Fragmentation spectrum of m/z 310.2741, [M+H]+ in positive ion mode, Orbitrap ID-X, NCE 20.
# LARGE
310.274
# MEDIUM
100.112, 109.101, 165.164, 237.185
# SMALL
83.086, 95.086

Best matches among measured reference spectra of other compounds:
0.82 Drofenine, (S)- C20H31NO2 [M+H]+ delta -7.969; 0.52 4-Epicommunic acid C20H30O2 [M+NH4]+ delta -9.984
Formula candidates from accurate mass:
C19H35NO2 (+0.1 ppm)
What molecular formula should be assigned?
C19H35NO2
Assigned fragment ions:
237.185 C15H25O2+; 165.164 C12H21+; 100.112 C6H14N+
What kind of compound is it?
Organic acids and derivatives > Carboxylic acids and derivatives > Carboxylic acid derivatives
Structure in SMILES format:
CCN(CC)CCOC(=O)C1(C2CCCCC2)CCCCC1
Substance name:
dicyclomine
